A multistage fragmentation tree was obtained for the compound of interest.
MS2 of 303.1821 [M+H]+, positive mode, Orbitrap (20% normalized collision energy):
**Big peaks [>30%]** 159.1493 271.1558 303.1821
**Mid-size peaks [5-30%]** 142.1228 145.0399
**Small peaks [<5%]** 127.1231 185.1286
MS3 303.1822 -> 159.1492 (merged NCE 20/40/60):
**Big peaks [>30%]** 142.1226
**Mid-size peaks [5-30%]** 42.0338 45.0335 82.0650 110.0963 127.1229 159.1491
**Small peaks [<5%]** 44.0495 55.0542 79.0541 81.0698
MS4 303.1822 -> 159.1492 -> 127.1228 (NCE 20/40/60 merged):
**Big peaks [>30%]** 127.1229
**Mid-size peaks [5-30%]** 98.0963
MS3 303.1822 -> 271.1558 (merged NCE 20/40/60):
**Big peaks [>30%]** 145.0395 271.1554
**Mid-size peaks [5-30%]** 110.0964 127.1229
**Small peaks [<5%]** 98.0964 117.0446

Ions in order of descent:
C16H23N4O2+ -(C8H4N2O)-> C8H19N2O+ -(CH4O)-> C7H15N2+
C16H23N4O2+ -(CH4O)-> C15H19N4O+
{"formula": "C16H22N4O2", "smiles": "N(CC1(COC)CCNCC1)C(=O)c1c[nH]c2ncccc12"}
